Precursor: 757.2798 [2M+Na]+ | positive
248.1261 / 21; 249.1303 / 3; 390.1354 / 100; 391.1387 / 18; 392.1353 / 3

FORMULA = C18H25NO5S
FRAGMENTS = 390.1354 C18H25NNaO5S+; 248.1261 C12H19NNaO3+
SMILES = O=C(N1CCCC(CO)C1)C1(S(=O)(=O)c2ccccc2)CCOCC1
INSTRUMENT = Bruker timsTOF Pro 2
COLLISION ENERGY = stepped 20/40/60 eV
CCS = 260.7
